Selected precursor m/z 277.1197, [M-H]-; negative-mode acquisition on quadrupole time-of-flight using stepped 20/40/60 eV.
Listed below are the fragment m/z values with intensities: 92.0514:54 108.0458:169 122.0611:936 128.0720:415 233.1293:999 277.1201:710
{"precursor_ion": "C14H17N2O4-", "fragments": "233.1293 C13H17N2O2-, 128.0720 C6H10NO2-, 122.0611 C7H8NO-, 108.0458 C6H6NO-, 92.0514 C6H6N-", "neutral_losses": "CO2 (carbon dioxide) to 233.1293", "formula": "C14H18N2O4", "smiles": "Cc1ccn(CC(=O)N2CC(C)C(C(=O)O)C2)c(=O)c1", "name": "rac-(3R,4R)-4-methyl-1-[2-(4-methyl-2-oxo-1,2-dihydropyridin-1-yl)acetyl]pyrrolidine-3-carboxylic acid"}
